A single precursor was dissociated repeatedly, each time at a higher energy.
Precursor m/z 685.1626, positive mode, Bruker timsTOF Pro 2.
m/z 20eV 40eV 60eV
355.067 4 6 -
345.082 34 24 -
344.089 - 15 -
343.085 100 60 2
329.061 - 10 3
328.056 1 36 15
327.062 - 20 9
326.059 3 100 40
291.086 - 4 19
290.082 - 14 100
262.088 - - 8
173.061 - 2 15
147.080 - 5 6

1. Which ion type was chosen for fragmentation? [2M+H]+
2. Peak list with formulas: 326.059 C18H13ClNO3+; 173.061 C11H9O2+
3. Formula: C18H15ClN2O3
4. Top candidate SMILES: c1cc(Cl)c(NC(=O)c2oc3c(C)cccc3c2C)cc1C(N)=O
5. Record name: N-(5-carbamoyl-2-chlorophenyl)-3,7-dimethyl-1-benzofuran-2-carboxamide
